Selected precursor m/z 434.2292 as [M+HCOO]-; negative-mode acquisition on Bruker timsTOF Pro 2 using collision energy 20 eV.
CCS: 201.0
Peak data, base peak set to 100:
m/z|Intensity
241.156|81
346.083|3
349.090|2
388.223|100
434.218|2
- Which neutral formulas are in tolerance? C21H31N3O4 (-1.2 ppm), C21H37ClFNS (-2.4 ppm), C21H34ClF2NO (+3.3 ppm), C17H35N5OS2 (+6.9 ppm); 41 CHNOPSFCl formulas within 10 ppm
- Formula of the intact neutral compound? C21H31N3O4
- Fragment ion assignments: 388.223 C21H30N3O4-; 241.156 C12H21N2O3-
- What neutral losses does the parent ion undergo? CH2O2 (formic acid from the adduct) to 388.223
- Output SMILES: COCC(=O)N1CCN(C(=O)NCc2cccc(C)c2)CCC12CCOCC2
- Name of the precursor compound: 7-(2-methoxyacetyl)-N-[(3-methylphenyl)methyl]-3-oxa-7,10-diazaspiro[5.6]dodecane-10-carboxamide
